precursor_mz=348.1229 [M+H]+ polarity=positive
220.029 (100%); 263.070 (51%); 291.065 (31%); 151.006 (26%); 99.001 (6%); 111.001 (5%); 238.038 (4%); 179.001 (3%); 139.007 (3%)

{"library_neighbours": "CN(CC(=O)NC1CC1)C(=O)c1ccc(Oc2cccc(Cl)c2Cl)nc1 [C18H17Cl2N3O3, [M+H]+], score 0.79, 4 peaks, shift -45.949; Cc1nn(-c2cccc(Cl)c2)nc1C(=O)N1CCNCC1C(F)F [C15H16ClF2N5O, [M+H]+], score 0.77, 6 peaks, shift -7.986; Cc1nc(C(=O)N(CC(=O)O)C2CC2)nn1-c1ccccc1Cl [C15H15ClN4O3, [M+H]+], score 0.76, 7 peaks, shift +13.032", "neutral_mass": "347.1149", "candidate_formulas": "C21H17NO4 (-0.4 ppm), C16H18ClN5O2 (+2.1 ppm), C10H18F4N5O2P (+6.3 ppm); 77 CHNOPSFCl formulas within 10 ppm", "formula": "C16H18ClN5O2", "precursor_ion": "C16H19ClN5O2+", "fragments": "291.065 C13H12ClN4O2+, 263.070 C12H12ClN4O+, 220.029 C10H7ClN3O+, 111.001 C6H4Cl+", "smiles": "O=C(CN(C)C(=O)c1nc(C)n(-c2ccccc2Cl)n1)NC1CC1", "instrument": "Bruker timsTOF Pro 2", "collision_energy": "stepped 20/40/60 eV", "ccs": "181.9"}
